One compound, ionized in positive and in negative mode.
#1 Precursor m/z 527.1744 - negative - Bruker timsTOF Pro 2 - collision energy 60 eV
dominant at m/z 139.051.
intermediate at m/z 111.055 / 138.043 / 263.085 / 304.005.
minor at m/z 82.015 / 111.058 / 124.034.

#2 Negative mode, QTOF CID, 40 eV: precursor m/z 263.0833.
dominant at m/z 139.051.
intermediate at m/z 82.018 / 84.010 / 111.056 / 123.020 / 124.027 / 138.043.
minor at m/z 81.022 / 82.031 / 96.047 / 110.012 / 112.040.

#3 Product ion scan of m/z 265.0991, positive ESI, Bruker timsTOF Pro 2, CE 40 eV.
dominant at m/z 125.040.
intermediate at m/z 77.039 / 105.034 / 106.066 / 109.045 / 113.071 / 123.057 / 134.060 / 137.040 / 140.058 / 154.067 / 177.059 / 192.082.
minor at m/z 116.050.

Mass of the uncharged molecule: 264.0908 from 527.1744 as [2M-H]-, 264.0906 from 263.0833 as [M-H]-, 264.0918 from 265.0991 as [M+H]+.
formula: C13H13FN2O3
fragments: from the [2M-H]- precursor, 139.051 C6H7N2O2-, 138.043 C6H6N2O2-, 111.055 C5H7N2O-
smiles: O=C1NC2(CC2)C(=O)NC1Cc1ccc(O)c(F)c1
name: 6-[(3-fluoro-4-hydroxyphenyl)methyl]-4,7-diazaspiro[2.5]octane-5,8-dione
